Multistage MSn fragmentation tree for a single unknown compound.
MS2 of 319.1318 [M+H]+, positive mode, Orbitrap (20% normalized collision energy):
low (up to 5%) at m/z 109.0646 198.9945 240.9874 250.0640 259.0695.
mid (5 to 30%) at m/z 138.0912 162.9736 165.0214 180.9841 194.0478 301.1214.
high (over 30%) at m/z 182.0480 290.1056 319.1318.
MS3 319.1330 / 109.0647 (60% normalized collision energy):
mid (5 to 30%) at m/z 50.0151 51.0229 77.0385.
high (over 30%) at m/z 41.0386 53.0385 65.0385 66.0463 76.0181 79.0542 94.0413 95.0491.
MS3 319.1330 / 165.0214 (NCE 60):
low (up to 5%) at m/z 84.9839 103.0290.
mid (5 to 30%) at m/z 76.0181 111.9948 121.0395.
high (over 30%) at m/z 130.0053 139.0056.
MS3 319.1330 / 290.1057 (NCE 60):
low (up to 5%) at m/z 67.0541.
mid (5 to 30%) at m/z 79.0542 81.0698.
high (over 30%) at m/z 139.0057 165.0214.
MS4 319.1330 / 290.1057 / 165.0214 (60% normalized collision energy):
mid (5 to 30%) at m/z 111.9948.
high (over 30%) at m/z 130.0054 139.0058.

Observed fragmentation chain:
C16H20ClN4O+, minus C9H11ClN4 gives C7H9O+
C16H20ClN4O+, minus C8H14N2O gives C8H6ClN2+
C16H20ClN4O+, minus CH3N gives C15H17ClN3O+, minus C7H11NO gives C8H6ClN2+
FORMULA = C16H19ClN4O
SMILES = O=C(NCc1cn2cc(Cl)ccc2n1)C1CC12CCNCC2
